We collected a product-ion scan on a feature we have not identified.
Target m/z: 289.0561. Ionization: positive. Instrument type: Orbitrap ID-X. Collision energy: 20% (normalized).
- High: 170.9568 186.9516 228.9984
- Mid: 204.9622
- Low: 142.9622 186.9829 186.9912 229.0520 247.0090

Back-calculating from [M+H]+, 289.0561 - 1.0073 yields a neutral mass of 288.0488 Da.
Formula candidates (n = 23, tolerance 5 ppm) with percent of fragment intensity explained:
C9H12ClF3N2O3 -0.1 ppm, 41%
C12H16O4S2 -0.6 ppm, 99%
C8H13FO10 -1.6 ppm, 99%
C10H16ClF2O3P -1.9 ppm, 99%
On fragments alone C12H16O4S2 and C8H13FO10 are a draw. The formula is C12H16O4S2 (-0.6 ppm, RDBE 5).
Fragment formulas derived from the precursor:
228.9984 C9H9O3S2+, loss of C3H8O
204.9622 C6H5O4S2+, loss of C6H12
186.9516 C6H3O3S2+, loss of C6H14O
170.9568 C6H3O2S2+, loss of C6H14O2
What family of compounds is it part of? Carboxylic acids and derivatives / Dicarboxylic acids and derivatives
Here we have malotilate, C12H16O4S2, whose SMILES is CC(C)OC(=O)C(C(=O)OC(C)C)=C1SC=CS1.
